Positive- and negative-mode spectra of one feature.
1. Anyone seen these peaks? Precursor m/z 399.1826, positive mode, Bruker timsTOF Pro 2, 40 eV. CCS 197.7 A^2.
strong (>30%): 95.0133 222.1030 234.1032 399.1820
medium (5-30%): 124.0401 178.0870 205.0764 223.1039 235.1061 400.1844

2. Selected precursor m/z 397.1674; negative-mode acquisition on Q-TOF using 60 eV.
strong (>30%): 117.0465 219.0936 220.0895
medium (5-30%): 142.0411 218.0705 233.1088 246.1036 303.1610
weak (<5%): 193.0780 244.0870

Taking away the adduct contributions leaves 398.1753 from 399.1826 as [M+H]+, 398.1747 from 397.1674 as [M-H]-.
1. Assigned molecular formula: C24H22N4O2
2. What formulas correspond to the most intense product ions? from the [M+H]+ precursor, 234.1032 C15H12N3+, 222.1030 C14H12N3+, 178.0870 C10H12NO2+, 124.0401 C6H6NO2+, 95.0133 C5H3O2+
3. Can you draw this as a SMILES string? O=C(c1ccco1)N1CCC(Nc2nc(-c3ccccc3)nc3ccccc23)CC1
